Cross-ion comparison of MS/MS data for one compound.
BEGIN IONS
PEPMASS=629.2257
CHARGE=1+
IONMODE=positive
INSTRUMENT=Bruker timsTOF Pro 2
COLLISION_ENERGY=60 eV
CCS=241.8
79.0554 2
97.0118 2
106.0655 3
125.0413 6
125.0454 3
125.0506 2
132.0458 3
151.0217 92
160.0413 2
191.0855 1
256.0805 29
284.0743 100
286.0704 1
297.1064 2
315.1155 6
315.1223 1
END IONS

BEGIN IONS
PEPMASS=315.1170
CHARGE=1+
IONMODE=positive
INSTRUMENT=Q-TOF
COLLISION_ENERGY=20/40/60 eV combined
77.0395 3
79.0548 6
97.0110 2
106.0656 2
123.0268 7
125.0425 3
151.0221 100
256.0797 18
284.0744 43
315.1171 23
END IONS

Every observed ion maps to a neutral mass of 314.1092 from 629.2257 as [2M+H]+, 314.1097 from 315.1170 as [M+H]+.
FORMULA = C17H18N2O2S
FRAGMENTS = from the [M+H]+ precursor, 284.0744 C16H14NO2S+; 256.0797 C15H14NOS+; 151.0221 C8H7OS+; 123.0268 C7H7S+; 79.0548 C6H7+
SMILES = c1(NC(=O)c2cc3c(s2)CCC3)ccc(CC(=O)NC)cc1
NAME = N-{4-[(methylcarbamoyl)methyl]phenyl}-4H,5H,6H-cyclopenta[b]thiophene-2-carboxamide
